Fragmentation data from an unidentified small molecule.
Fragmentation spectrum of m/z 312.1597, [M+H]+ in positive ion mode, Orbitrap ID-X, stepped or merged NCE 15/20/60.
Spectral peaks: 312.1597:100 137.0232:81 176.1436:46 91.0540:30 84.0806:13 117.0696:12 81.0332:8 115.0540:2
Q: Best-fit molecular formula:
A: C19H21NO3
Q: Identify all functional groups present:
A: amide, phenol, benzene ring, piperidine
Q: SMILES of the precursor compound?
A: O=C(c1ccc(O)cc1O)N1CCCCC1Cc1ccccc1
